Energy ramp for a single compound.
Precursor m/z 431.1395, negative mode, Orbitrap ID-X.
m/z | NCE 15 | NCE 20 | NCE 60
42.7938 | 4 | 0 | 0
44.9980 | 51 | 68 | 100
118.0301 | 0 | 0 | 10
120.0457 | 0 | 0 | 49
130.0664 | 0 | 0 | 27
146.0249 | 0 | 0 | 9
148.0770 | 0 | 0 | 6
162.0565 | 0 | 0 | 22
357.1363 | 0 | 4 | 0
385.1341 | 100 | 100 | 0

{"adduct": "[M+HCOO]-", "fragments": "385.1341 C19H21N4O3S-, 162.0565 C9H8NO2-, 130.0664 C9H8N-, 120.0457 C7H6NO-, 118.0301 C7H4NO-", "formula": "C19H22N4O3S", "smiles": "CC1Oc2ccccc2N(CC(=O)NC2CCN(c3nccs3)CC2)C1=O"}
